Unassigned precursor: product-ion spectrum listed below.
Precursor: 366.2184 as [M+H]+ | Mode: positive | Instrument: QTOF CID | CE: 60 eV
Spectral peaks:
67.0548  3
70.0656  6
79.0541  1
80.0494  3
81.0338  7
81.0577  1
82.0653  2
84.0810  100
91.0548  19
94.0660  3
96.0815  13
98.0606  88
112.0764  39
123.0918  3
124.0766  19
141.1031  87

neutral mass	365.2103
precursor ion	C22H28N3O2+
formula	C22H27N3O2
rdbe	11
smiles	Cc1cccc(N(Cc2ccccc2)C(=O)CN2CCCC(C(N)=O)C2)c1
